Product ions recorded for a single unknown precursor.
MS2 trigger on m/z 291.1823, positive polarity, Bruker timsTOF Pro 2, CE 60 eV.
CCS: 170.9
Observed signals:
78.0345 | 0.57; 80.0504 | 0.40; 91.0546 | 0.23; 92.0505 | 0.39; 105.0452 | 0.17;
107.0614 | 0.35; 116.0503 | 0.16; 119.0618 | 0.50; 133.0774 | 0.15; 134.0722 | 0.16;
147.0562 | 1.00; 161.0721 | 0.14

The [M+H]+ assignment implies a neutral mass of 291.1823 - 1.0073 = 290.1750 Da.
The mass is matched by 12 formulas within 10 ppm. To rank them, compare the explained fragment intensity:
C15H22N4O2 +2.6 ppm, 100%
C10H20F2N8 -9.9 ppm, 73%
C8H19FN10O +7.9 ppm, 61%
The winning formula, C15H22N4O2, shows a +2.6 ppm deviation and RDBE 7.
Assigned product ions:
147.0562 C8H7N2O+, loss of C7H16N2O
134.0722 C7H8N3+, loss of C8H15NO2
119.0618 C7H7N2+, loss of C8H16N2O2
80.0504 C5H6N+, loss of C10H17N3O2
78.0345 C5H4N+, loss of C10H19N3O2
The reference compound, CCc1nn(CC(=O)N(CC)CC)c(=O)c(C#N)c1CC, has the formula C15H22N4O2.
